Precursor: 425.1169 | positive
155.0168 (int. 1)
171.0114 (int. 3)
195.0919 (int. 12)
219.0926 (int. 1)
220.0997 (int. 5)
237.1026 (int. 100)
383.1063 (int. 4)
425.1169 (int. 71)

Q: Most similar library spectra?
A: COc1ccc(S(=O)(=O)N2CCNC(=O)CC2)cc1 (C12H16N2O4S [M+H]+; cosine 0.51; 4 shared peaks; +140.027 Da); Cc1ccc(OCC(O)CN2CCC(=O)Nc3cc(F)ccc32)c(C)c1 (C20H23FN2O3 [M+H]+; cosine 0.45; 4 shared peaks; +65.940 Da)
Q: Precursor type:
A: [M+H]+
Q: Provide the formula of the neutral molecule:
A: C22H20N2O5S
Q: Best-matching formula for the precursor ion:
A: C22H21N2O5S+
Q: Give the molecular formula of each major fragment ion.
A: 383.1063 C20H19N2O4S+, 237.1026 C15H13N2O+, 195.0919 C13H11N2+
Q: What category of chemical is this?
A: Benzene and substituted derivatives / Sulfanilides
Q: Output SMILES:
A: COc1ccc(S(=O)(=O)N(C(C)=O)c2ccccc2C=Cc2cc[n+]([O-])cc2)cc1
Q: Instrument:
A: Orbitrap ID-X
Q: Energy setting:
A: 15% (normalized)
